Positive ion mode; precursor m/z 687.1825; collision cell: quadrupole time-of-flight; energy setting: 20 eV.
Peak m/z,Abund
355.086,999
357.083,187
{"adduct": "[2M+Na]+", "neutral_mass": "332.0961", "formula": "C14H21ClN2O3S", "precursor_ion": "C28H42Cl2N4NaO6S2+"}
